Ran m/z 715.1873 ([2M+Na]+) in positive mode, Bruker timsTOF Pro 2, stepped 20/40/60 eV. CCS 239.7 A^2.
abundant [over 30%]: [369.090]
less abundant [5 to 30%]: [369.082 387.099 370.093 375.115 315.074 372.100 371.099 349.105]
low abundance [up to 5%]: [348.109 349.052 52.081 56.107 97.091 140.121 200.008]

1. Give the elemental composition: C17H18N2O4S
2. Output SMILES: CCCc1cc(=O)oc2cc(Oc3nc(C(C)OC)ns3)ccc12
